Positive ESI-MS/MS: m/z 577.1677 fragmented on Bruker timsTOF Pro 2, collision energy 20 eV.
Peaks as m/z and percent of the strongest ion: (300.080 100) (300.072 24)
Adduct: [2M+Na]+
Formula: C13H15N3O2S
